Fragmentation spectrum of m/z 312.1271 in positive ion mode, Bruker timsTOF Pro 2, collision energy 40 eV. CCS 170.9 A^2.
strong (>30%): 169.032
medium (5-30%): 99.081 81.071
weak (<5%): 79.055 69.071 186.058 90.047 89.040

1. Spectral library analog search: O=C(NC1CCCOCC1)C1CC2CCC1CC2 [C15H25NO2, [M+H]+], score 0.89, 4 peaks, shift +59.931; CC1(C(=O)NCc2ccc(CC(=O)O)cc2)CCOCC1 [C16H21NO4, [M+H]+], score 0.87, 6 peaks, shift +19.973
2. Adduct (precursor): [M+H]+
3. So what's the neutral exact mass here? 311.1191
4. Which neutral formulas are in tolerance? C15H21NO4S (+2.2 ppm), C12H19F2NO6 (+5.7 ppm), C13H24ClFNO2P (-6.1 ppm); 34 CHNOPSFCl formulas within 10 ppm
5. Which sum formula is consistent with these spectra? C15H21NO4S
6. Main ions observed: 169.032 C8H9O2S+, 99.081 C6H11O+, 81.071 C6H9+
7. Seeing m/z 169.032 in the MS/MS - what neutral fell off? C7H13NO2
8. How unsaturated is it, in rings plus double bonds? 6
9. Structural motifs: amide; sulfone; benzene ring
10. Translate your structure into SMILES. CC1(C(=O)NCc2cccc(S(C)(=O)=O)c2)CCOCC1
11. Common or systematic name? N-[(3-methanesulfonylphenyl)methyl]-4-methyloxane-4-carboxamide
